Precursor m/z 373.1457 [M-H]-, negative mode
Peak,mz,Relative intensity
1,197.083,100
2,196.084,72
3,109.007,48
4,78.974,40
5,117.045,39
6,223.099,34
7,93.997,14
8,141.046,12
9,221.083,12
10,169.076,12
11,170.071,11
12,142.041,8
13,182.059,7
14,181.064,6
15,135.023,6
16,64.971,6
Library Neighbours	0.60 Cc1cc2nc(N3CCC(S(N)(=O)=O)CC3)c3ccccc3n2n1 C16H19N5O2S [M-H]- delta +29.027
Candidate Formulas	C25H18N4 (-0.5 ppm), C17H22N6O2S (+1.3 ppm), C12H17F3N10O (-2.4 ppm), C14H20F6N4O (-3.1 ppm), C15H32Cl2N2O2S (-8.5 ppm); 102 CHNOPSFCl formulas within 10 ppm
Formula	C17H22N6O2S
Fragments	197.083 C11H9N4-, 109.007 CH5N2O2S-, 78.974 HNO2S-
Smiles	CNS(=O)(=O)NC1CCN(c2nc3cc(C)nn3c3ccccc23)CC1
Instrument	Bruker timsTOF Pro 2
Collision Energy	60 eV
Ccs	198.0
